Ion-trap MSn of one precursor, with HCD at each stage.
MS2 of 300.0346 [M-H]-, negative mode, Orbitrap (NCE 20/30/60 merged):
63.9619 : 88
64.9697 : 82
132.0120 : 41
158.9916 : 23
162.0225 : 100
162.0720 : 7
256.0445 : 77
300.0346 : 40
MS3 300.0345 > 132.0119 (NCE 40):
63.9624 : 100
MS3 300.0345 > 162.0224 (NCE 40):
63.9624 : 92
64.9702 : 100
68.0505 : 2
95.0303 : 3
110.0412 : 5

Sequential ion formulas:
C12H11FNO5S- -(C8H5FO3)-> C4H6NO2S-
C12H11FNO5S- -(C7H3FO2)-> C5H8NO3S-
{"formula": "C12H12FNO5S", "smiles": "O=C(O)c1cc(F)cc(S(=O)(=O)N2CCOC3CC32)c1"}
